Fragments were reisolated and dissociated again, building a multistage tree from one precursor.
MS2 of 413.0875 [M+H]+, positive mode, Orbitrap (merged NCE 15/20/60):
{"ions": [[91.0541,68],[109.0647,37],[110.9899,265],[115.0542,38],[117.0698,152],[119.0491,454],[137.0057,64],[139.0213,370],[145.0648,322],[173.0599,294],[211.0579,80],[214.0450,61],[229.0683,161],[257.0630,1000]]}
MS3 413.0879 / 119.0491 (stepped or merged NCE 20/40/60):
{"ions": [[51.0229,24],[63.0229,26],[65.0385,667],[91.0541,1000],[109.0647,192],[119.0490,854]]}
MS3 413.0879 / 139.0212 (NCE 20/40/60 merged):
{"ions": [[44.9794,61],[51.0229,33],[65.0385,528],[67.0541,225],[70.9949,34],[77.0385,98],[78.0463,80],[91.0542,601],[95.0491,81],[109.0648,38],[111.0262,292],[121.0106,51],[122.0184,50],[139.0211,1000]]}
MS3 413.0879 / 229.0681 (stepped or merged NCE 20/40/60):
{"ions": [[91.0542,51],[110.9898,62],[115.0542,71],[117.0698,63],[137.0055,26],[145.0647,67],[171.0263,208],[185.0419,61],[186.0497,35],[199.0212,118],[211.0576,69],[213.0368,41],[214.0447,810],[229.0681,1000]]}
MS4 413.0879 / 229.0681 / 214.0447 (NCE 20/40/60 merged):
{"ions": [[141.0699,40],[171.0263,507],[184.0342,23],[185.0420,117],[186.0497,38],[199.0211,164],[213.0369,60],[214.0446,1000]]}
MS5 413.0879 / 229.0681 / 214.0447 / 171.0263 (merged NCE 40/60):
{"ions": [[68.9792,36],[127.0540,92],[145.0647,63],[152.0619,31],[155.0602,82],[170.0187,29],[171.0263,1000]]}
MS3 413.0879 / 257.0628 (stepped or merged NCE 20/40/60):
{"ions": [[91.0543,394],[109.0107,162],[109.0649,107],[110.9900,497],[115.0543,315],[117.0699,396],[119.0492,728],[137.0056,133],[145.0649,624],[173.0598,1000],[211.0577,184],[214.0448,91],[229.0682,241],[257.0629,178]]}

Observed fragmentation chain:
C22H21O4S2+, minus C14H14O3S2 gives C8H7O+
C22H21O4S2+, minus C15H14O3S gives C7H7OS+
C22H21O4S2+, minus C8H8O3S gives C14H13OS+, minus CH3 gives C13H10OS+, minus C2H3O gives C11H7S+
C22H21O4S2+, minus C7H8O2S gives C15H13O2S+
Q: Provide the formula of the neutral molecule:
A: C22H20O4S2
Q: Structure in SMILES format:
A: Cc1ccc(C(=O)C(CC(=O)c2ccsc2)S(=O)(=O)c2ccc(C)cc2)cc1
